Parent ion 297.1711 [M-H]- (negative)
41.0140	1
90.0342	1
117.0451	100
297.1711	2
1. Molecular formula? C17H22N4O
2. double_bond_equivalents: 9
3. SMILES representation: CN1C2CCCC1CC(NC(=O)c1n[nH]c3ccccc13)C2
4. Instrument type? Orbitrap ID-X
5. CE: NCE 60
